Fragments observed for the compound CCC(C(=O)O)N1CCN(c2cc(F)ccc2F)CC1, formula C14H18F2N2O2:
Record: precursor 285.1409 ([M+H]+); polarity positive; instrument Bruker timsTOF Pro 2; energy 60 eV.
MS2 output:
strong (>30%): 109.0455 140.0314 156.0627
medium (5-30%): 95.0299 113.0202 114.0279 127.0361 135.0485
Ion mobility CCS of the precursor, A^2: 163.2
